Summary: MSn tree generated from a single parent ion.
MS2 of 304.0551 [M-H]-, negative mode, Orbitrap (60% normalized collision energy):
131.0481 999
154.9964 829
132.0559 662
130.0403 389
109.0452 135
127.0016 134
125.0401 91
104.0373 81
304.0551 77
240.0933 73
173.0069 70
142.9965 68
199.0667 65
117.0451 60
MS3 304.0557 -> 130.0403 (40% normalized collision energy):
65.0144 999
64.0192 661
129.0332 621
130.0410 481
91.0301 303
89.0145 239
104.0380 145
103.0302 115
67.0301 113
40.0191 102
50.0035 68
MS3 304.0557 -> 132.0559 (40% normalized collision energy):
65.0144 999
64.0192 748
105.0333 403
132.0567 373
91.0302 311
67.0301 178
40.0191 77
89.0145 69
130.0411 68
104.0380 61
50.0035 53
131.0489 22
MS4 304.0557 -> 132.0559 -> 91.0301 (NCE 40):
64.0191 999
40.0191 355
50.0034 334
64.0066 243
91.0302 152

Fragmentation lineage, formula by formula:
C14H11FN3O2S- -(C7H7FO2S)-> C7H4N3-
C14H11FN3O2S- -(C7H5FO2S)-> C7H6N3- -(C2H3N)-> C5H3N2-
Determine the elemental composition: C14H12FN3O2S
Which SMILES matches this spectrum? Cc1cc(F)ccc1S(=O)(=O)Nc1ccn2nccc2c1
